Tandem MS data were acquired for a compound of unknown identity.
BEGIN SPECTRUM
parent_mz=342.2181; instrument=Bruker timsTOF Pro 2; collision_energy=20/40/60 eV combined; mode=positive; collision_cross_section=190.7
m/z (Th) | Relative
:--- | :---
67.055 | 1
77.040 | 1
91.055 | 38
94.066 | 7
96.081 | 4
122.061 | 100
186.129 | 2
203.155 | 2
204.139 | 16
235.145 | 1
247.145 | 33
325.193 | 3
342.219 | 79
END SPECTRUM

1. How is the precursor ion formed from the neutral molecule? [M+H]+
2. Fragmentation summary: 247.145 C14H19N2O2+; 204.139 C13H18NO+; 122.061 C7H8NO+; 94.066 C6H8N+; 91.055 C7H7+
3. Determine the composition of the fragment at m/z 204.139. C13H18NO+
4. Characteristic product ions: 91.055 = benzyl/tropylium
5. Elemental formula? C20H27N3O2
6. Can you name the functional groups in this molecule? amide, alcohol, tertiary amine, benzene ring, piperidine
7. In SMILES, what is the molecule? Cc1ccc(C(=O)NC2CN(Cc3ccccc3)CCC2CO)n1C
